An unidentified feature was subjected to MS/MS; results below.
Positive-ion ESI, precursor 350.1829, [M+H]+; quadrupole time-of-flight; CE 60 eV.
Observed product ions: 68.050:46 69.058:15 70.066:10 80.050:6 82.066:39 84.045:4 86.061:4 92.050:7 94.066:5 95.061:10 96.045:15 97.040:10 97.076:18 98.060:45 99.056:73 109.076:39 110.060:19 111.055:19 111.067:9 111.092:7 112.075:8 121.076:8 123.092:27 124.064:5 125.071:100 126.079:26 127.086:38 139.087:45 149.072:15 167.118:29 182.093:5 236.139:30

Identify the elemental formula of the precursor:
C16H24N5O4+
For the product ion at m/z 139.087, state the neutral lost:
C9H13N3O3
Elemental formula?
C16H23N5O4
Sum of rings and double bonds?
8
Structural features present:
amide, alcohol, pyrrolidine, pyrazole
Molecular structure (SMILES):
Cc1nn(C)c(C)c1OCC(=O)N1CC(O)C(Oc2cnn(C)c2)C1
